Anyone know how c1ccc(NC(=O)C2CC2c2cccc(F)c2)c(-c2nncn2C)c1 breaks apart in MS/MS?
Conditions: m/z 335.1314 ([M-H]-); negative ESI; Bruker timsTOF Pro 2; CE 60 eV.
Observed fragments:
102.035 ... 35 (C7H4N-); 109.045 ... 20 (C7H6F-); 115.055 ... 22 (C9H7-); 116.051 ... 3 (C8H6N-); 117.046 ... 65; 129.045 ... 2 (C8H5N2-); 133.046 ... 68 (C9H6F-); 135.062 ... 46 (C9H8F-); 142.042 ... 2; 144.054 ... 5; 156.057 ... 70 (C9H6N3-); 157.041 ... 2; 157.052 ... 7 (C8H5N4-); 158.059 ... 100; 159.068 ... 26 (C8H7N4-); 167.063 ... 5
CCS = 183.6
